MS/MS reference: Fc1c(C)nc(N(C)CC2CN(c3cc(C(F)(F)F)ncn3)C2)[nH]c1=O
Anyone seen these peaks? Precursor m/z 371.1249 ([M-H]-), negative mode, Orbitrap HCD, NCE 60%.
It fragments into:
mz=41.9979 int=12 <CNO->
mz=55.0295 int=13
mz=65.0138 int=20
mz=127.0302 int=8 <C8H3N2->
mz=156.0566 int=66 <C9H6N3->
mz=162.0271 int=100
mz=166.0408 int=20
mz=196.0875 int=40
